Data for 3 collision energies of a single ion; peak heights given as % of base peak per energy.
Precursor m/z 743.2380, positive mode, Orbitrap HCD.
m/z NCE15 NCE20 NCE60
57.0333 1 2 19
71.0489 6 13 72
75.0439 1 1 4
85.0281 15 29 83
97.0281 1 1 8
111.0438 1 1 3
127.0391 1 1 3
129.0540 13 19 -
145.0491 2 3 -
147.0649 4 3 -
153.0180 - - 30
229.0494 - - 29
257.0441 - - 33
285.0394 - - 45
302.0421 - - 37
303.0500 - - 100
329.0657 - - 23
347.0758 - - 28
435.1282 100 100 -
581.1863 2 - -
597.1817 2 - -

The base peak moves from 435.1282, C21H23O10+, at the lowest energy to 303.0500, C15H11O7+, at the highest.
- So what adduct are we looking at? [M+H]+
- State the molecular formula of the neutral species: C33H42O19
- Deduced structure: CC1OC(OCC2OC(Oc3c(-c4ccc(OCCO)c(OCCO)c4)oc4cc(OCCO)cc(O)c4c3=O)C(O)C(O)C2O)C(O)C(O)C1O
- Which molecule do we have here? Troxerutin
